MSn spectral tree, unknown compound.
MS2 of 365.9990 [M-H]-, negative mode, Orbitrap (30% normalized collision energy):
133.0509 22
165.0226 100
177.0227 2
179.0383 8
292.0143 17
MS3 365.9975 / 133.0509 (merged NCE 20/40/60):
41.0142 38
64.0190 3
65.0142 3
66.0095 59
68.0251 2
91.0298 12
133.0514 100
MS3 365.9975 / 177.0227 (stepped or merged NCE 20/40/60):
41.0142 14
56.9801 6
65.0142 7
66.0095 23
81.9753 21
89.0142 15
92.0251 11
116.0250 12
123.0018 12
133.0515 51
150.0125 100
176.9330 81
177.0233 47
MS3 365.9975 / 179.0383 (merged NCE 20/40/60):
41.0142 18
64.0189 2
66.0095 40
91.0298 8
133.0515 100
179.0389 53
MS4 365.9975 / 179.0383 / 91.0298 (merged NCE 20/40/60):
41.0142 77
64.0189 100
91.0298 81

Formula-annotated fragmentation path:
C14H10Cl2N5OS-, minus C8H5Cl2NOS gives C6H5N4-
What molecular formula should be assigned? C14H11Cl2N5OS. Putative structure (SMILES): Cc1cc(SCC(=O)Nc2c(Cl)cccc2Cl)n2cnnc2n1.
